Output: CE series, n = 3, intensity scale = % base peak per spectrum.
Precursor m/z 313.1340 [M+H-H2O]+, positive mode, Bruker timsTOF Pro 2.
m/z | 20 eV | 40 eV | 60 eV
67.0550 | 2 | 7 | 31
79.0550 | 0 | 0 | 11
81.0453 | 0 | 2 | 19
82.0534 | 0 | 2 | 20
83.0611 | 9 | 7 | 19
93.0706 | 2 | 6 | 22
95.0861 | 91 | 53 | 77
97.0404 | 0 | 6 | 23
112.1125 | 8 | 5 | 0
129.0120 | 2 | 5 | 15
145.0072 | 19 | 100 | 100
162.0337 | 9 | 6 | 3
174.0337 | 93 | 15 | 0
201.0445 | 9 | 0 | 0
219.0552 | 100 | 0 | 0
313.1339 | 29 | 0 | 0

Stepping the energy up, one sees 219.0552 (C6H11N4O3S+) lose its lead to 145.0072 (C4H5N2O2S+).
Formula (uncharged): C13H22N4O4S
Annotated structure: Cn1cc(S(=O)(=O)NCC(=O)NCC2(O)CCCCC2)cn1
